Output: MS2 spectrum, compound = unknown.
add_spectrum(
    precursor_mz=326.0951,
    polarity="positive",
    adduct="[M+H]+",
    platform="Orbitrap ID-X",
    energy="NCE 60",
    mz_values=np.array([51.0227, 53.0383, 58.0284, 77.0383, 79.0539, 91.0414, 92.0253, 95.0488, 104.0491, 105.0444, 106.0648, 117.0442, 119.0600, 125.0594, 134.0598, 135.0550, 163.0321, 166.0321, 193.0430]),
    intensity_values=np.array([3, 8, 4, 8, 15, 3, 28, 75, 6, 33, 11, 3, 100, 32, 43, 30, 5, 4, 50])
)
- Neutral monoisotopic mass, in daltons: 325.0885
- Give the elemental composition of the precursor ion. C17H16N3O2S+
- Empirical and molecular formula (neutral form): C17H15N3O2S
- Translate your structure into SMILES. COc1ccc(C=NN=C2SCC(=O)N2c2ccccc2)cc1
